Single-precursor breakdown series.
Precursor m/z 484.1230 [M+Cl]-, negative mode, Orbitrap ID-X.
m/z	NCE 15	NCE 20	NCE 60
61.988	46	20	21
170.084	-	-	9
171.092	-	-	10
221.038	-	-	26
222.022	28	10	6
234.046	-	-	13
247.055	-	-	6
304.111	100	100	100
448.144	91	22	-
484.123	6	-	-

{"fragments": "448.144 C23H22N5O3S-, 221.038 C10H9N2O2S-", "formula": "C23H23N5O3S", "smiles": "CC1=C(c2ccccc2)S(=O)(=O)N=C1N1CCCN(C(=O)Nc2cccc(C#N)c2)CC1", "name": "N-(3-CYANOPHENYL)-4-(4-METHYL-1,1-DIOXIDO-5-PHENYL-3-ISOTHIAZOLYL)-1,4-DIAZEPANE-1-CARBOXAMIDE"}
